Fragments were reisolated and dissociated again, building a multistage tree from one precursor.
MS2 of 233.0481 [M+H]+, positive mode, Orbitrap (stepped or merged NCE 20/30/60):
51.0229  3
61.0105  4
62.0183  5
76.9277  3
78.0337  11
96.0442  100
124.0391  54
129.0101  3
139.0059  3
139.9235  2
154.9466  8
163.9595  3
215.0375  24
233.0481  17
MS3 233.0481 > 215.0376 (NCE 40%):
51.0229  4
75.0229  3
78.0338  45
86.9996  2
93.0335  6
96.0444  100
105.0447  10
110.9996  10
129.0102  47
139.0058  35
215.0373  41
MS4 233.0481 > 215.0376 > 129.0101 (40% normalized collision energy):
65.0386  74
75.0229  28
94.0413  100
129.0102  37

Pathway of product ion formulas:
C12H10ClN2O+ -(H2O)-> C12H8ClN2+
1. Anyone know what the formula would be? C12H9ClN2O
2. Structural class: Benzenoids > Benzene and substituted derivatives > Anilides
3. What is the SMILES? O=C(Nc1cccc(Cl)c1)c1ccccn1
4. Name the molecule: 2-picolinic-acid 3-chloroaniline
